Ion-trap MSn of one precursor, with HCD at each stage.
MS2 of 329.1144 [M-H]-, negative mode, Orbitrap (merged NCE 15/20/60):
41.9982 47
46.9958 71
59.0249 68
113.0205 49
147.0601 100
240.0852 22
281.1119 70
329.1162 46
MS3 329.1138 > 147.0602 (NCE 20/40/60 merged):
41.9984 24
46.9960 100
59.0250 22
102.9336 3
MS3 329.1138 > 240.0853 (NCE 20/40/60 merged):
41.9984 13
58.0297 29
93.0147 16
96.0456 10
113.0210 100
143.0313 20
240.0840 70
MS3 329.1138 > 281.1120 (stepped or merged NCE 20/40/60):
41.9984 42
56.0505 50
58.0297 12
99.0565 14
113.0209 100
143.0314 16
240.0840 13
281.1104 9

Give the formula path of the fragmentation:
C15H19F2N2O2S- -(C10H8F2O)-> C5H11N2OS-
C15H19F2N2O2S- -(CHFO)-> C14H18FN2OS-
Question: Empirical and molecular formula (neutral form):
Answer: C15H20F2N2O2S
Question: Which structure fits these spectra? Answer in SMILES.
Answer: CC(CSC)NC(=O)NC1CCOC1c1ccc(F)c(F)c1
